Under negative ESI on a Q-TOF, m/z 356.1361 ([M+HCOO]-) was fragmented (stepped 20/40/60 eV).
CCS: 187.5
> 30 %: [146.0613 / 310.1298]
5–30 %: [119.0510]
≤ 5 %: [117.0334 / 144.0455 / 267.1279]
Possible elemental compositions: C16H17N5O2 (-1.1 ppm), C10H23Cl2N7 (-4.2 ppm), C13H18FN5O3 (-4.7 ppm), C16H22FNO2S (+7.6 ppm); 24 CHNOPSFCl formulas within 10 ppm. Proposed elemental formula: C16H17N5O2. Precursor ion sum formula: C17H18N5O4-. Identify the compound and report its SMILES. O=C(NCc1cc2ccccc2o1)NCc1nnc2n1CCC2.
